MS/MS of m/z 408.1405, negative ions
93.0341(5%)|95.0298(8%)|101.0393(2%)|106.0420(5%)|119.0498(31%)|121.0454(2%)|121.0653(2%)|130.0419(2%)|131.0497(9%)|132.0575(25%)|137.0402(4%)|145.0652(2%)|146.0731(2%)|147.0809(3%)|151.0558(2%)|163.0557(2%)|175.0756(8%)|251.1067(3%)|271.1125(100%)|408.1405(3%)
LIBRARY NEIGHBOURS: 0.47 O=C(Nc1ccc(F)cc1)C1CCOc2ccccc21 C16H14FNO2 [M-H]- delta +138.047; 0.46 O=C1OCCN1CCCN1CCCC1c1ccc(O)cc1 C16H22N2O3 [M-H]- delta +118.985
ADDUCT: [M-H]-
FORMULA: C24H21F2NO3
CLASS: Lactams / Beta lactams
GROUPS: lactam, phenol, alcohol, benzene ring, aryl fluoride
SMILES: c1cc(C(O)CCC2C(=O)N(c3ccc(F)cc3)C2c2ccc(O)cc2)ccc1F
NAME: 1-(4-Fluorophenyl)-3-(3-(4-fluorophenyl)-3-hydroxypropyl)-4-(4-hydroxyphenyl)azetidin-2-one
INSTRUMENT: Orbitrap ID-X, MSn scans merged into one pseudo-MS2
COLLISION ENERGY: NCE 15/20/40/60 merged
